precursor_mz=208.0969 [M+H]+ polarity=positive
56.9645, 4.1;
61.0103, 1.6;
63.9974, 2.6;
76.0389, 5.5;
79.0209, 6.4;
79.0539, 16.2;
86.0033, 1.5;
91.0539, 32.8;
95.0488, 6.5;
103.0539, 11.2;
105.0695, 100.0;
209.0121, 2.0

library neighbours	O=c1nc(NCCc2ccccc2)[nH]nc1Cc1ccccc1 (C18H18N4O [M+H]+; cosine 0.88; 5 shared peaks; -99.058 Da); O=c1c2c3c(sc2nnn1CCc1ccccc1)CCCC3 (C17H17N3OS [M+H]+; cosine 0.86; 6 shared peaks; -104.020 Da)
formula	C11H13NO3
diagnostic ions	91.0539 = benzyl/tropylium
smiles	O=C(O)CNC(=O)CCc1ccccc1
name	Phenylpropionylglycine
instrument	Orbitrap ID-X
collision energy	NCE 60
